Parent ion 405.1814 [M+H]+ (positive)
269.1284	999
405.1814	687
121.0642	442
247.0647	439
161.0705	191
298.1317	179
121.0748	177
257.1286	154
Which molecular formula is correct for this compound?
C24H24N2O4
Identify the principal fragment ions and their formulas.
269.1284 C16H17N2O2+, 161.0705 C9H9N2O+, 121.0642 C8H9O+
Calc. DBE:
14
Propose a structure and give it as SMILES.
Cc1ccc(OCC(=O)Nc2ccc(NC(=O)COc3ccc(C)cc3)cc2)cc1
Instrument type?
Orbitrap ID-X
Collision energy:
20% (normalized)
